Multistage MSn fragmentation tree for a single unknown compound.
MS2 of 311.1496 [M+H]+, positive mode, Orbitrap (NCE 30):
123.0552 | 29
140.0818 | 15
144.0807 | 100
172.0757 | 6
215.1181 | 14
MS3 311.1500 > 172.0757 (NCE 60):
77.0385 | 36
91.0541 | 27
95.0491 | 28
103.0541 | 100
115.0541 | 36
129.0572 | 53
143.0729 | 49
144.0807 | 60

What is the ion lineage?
C17H19N4O2+ -(C6H9N3O)-> C11H10NO+
{"formula": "C17H18N4O2", "smiles": "Cn1cc(CC(=O)NCCn2ncccc2=O)c2ccccc21"}
